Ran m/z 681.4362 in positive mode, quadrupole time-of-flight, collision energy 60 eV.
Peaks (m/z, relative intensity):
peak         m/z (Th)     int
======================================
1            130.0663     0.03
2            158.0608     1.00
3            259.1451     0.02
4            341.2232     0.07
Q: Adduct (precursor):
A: [2M+H]+
Q: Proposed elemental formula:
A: C21H28N2O2
Q: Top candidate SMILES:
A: Cn1ccc2c(C(=O)N3CCC(OC4CCCCC4)CC3)cccc21
